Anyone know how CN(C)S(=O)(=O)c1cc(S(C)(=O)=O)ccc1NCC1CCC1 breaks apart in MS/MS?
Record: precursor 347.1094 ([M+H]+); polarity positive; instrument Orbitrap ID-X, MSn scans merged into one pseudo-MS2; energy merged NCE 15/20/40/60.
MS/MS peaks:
BIG PEAKS (30-100%): [46.0651 [C2H8N+]	170.0271 [C7H8NO2S+]	279.0470 [C9H15N2O4S2+]]
MID-SIZE PEAKS (5-30%): [44.0495 [C2H6N+]	67.0416 [C4H5N+]	91.0415	95.0365	96.0443	123.0313	186.0220	251.9996	347.1093 [C14H23N2O4S2+]]
